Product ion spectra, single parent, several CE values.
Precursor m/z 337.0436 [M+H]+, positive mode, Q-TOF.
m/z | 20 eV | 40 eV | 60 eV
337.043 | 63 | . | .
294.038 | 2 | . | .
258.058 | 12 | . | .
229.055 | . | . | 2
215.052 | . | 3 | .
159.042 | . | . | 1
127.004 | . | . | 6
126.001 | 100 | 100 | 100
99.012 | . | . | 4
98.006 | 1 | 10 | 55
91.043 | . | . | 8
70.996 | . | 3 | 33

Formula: C13H12N4O3S2
Smiles: Cc1ncsc1-c1nc(-c2cccc(NS(C)(=O)=O)c2)no1
